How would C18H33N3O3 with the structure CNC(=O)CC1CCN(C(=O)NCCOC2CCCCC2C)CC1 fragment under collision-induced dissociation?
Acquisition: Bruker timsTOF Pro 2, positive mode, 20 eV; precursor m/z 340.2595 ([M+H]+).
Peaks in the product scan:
126.092 18 [C7H12NO+]
157.134 24 [C8H17N2O+]
183.113 27 [C9H15N2O2+]
226.156 41 [C11H20N3O2+]
227.148 11
244.166 100 [C11H22N3O3+]
340.260 30 [C18H34N3O3+]
Ion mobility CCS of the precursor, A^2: 188.2
